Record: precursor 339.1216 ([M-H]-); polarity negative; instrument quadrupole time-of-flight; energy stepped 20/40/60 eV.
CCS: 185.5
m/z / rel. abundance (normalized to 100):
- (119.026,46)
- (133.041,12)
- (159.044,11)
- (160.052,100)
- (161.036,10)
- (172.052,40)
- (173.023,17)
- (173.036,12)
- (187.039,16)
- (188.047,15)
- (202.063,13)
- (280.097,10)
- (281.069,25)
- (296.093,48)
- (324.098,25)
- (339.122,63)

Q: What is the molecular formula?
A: C16H16N6O3
Q: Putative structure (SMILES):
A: COc1ccc(NC(=O)c2cccnc2OC)cc1-n1nnnc1C
